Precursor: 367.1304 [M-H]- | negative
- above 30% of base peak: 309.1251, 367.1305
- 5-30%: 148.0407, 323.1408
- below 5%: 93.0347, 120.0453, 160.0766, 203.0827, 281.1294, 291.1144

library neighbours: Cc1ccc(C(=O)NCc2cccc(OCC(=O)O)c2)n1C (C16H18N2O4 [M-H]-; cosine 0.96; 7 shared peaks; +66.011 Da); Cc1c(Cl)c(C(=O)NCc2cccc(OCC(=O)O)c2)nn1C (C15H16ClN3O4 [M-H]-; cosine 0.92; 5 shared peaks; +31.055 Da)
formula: C20H20N2O5
fragments: 323.1408 C19H19N2O3-; 309.1251 C18H17N2O3-; 148.0407 C8H6NO2-
smiles: O=C(O)COc1cccc(CNC(=O)c2ccc(N3CCCC3=O)cc2)c1
instrument: Bruker timsTOF Pro 2
collision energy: stepped 20/40/60 eV
ccs: 193.6
